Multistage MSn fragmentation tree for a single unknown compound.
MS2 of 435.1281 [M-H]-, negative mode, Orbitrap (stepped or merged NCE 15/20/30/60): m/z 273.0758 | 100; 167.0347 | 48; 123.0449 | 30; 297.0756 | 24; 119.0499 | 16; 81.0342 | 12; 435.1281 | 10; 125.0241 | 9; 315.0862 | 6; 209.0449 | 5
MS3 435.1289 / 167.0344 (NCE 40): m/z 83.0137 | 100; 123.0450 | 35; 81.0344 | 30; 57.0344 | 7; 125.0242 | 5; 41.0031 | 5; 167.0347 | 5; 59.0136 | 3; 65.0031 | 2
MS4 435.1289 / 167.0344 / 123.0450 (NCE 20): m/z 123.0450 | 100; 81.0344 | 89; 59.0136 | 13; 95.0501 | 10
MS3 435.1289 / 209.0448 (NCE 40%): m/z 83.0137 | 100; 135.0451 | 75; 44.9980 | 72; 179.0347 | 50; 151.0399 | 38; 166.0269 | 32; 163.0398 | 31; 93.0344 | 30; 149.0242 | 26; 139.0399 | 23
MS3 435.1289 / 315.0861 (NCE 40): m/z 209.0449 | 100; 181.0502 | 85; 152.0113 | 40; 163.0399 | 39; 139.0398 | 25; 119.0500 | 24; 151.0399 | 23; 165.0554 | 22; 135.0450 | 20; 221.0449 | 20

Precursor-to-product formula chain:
C21H23O10-, minus C13H16O6 gives C8H7O4-, minus CO2 gives C7H7O2-
C21H23O10-, minus C11H14O5 gives C10H9O5-
C21H23O10-, minus C4H8O4 gives C17H15O6-
Q: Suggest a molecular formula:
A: C21H24O10
Q: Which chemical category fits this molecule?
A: Flavonoid glycosides
Q: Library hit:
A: Trilobatin
Q: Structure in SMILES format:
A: C1(Oc2cc(O)c(C(=O)CCc3ccc(O)cc3)c(O)c2)OC(CO)C(O)C(O)C1O
